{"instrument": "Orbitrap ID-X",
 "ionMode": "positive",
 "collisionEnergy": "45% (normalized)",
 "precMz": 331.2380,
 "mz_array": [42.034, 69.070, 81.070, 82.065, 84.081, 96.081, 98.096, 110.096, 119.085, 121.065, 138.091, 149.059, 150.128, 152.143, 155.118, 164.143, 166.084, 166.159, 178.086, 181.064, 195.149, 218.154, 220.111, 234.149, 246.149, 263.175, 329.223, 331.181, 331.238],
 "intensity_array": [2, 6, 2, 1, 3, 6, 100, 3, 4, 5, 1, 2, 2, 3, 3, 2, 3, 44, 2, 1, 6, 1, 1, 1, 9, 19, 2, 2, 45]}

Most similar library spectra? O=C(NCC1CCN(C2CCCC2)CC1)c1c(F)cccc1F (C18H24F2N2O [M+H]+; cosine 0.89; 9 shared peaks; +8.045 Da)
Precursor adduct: [M+H]+
What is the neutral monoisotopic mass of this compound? 330.2307
Candidate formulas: C20H30N2O2 (0.0 ppm), C13H30N8S (-2.1 ppm), C15H31ClN6 (+2.6 ppm), C13H27FN8O (+4.7 ppm); 7 CHNOPSFCl formulas within 5 ppm
Anyone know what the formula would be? C20H30N2O2
Number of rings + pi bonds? 7
Best-matching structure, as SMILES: Cc1cccc(OCC(=O)NCC2CCN(C3CCCC3)CC2)c1
